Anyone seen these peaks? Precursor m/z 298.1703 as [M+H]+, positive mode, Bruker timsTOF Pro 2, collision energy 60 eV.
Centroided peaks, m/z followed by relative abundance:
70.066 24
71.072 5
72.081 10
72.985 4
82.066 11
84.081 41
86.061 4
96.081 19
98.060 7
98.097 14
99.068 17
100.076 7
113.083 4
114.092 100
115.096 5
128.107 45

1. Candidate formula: C13H23N5OS
2. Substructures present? tertiary amine, thioether, morpholine
3. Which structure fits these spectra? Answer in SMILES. c1(SCCN2CCOC(C)C2)nnnn1C1CCCC1
